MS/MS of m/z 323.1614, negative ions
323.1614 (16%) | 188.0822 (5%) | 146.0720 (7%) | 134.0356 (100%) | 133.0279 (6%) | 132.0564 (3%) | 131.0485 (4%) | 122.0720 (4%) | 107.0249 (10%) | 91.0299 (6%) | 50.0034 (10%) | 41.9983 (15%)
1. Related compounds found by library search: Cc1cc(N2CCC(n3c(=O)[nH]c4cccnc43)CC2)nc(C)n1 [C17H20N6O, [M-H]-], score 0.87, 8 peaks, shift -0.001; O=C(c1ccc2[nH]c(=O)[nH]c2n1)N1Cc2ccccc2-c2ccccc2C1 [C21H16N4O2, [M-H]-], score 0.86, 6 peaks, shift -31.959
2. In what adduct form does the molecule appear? [M-H]-
3. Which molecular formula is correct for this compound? C17H20N6O
4. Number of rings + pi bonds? 11
5. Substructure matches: pyridine; piperidine; imidazole; pyrimidine
6. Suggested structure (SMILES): CCc1cc(N2CCC(n3c(=O)[nH]c4cccnc43)CC2)ncn1
7. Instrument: Orbitrap ID-X, MSn scans merged into one pseudo-MS2
8. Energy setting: merged NCE 20/40/45/60
